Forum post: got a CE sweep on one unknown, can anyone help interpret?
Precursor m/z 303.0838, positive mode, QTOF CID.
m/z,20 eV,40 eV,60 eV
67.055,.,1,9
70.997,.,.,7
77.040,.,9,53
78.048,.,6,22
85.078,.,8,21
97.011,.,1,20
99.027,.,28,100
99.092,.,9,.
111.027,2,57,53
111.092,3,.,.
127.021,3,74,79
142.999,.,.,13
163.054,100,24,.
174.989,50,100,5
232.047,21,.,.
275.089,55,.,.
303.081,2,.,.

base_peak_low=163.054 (C5H11N2O2S+); base_peak_high=99.027 (C5H7S+)
So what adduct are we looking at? [M+H]+
What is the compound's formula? C12H18N2O3S2
Connectivity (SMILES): Cc1cc(C)c(S(=O)(=O)N2CCCNC(=O)C2C)s1
What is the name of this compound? 4-[(3,5-dimethylthiophen-2-yl)sulfonyl]-3-methyl-1,4-diazepan-2-one
